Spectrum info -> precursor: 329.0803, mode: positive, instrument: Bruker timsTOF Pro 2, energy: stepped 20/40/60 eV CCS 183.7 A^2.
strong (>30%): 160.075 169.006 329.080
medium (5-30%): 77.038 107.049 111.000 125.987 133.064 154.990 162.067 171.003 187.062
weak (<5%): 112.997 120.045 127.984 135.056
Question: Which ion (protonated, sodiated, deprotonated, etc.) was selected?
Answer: [M+H]+
Question: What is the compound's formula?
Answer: C16H13ClN4O2
Question: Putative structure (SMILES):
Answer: COc1cc(Cl)ccc1C(=O)Nc1ccc(-c2nnc[nH]2)cc1
